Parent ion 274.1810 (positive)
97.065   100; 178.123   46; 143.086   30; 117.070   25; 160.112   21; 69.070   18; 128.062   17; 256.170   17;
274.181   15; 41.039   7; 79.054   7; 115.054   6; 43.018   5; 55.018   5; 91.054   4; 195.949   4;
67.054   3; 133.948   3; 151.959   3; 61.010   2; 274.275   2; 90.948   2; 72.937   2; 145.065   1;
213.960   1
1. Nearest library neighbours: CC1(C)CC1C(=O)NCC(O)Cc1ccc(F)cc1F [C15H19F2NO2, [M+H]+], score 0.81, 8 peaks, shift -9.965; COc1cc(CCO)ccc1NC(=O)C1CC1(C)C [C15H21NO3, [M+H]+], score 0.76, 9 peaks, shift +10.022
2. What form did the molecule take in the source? [M+H]+
3. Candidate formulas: C10H23N7S (+0.6 ppm), C17H23NO2 (+3.1 ppm), C7H21F2N7O2 (+4.6 ppm); 4 CHNOPSFCl formulas within 5 ppm
4. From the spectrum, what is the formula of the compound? C17H23NO2
5. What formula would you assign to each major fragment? 178.123 C11H16NO+; 160.112 C11H14N+; 143.086 C11H11+; 117.070 C9H9+; 97.065 C6H9O+
6. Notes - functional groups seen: amide, benzene ring
7. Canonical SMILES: c1ccccc1C1CCC(CNC(=O)C2CC2(C)C)O1
8. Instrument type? Orbitrap ID-X
9. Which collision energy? merged NCE 20/30/60
